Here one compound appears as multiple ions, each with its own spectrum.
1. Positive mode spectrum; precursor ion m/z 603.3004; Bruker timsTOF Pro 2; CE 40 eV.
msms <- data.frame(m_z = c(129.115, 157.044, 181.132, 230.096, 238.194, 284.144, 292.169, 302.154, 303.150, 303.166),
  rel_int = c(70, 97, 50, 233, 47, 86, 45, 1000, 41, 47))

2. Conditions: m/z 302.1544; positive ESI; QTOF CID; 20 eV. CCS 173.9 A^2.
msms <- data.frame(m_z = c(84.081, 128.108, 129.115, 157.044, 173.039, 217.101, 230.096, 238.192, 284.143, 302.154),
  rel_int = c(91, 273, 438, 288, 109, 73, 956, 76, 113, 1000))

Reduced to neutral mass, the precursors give 301.1466 from 603.3004 as [2M+H]+, 301.1471 from 302.1544 as [M+H]+.
Anyone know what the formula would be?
C13H23N3O3S
Fragment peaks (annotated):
from the [M+H]+ precursor, 284.143 C13H22N3O2S+; 230.096 C9H16N3O2S+; 157.044 C6H9N2OS+; 129.115 C7H15NO+; 128.108 C7H14NO+
Deduced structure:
CC1CN(S(=O)(=O)c2cn(C(C)C)cn2)CC(C)(C)O1
Which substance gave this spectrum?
2,2,6-trimethyl-4-{[1-(propan-2-yl)-1H-imidazol-4-yl]sulfonyl}morpholine
